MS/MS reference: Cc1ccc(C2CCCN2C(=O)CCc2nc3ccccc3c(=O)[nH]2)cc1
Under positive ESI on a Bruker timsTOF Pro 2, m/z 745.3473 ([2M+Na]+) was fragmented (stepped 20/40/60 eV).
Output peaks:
{"ions": {"84.0800": [5, "C5H10N+"], "162.1292": [13, "C11H16N+"], "201.0682": 9, "228.0545": 6, "344.1374": [4, "C19H19N3NaO2+"], "384.1679": [100, "C22H23N3NaO2+"]}}
CCS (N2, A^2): 267.4
